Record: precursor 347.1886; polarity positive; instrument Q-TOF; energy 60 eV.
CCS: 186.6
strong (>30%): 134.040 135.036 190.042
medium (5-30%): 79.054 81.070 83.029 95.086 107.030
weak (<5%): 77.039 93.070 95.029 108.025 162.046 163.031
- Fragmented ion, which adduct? [M+H]+
- Monoisotopic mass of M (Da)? 346.1805
- Formulas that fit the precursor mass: C11H23FN10S (+0.4 ppm), C18H23FN4O2 (+2.4 ppm), C18H31FOS2 (+3.7 ppm), C21H30S2 (+7.0 ppm), C9H27ClN8O4 (-8.8 ppm); 44 CHNOPSFCl formulas within 10 ppm
- What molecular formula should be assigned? C18H23FN4O2
- Key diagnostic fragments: 77.039 = phenyl
- Degree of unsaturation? 9
- Identify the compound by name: N-(1-cyclohexyl-3-hydroxypropyl)-2-(4-fluorophenyl)-2H-1,2,3-triazole-4-carboxamide
- Give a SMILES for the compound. O=C(NC(CCO)C1CCCCC1)c1cnn(-c2ccc(F)cc2)n1
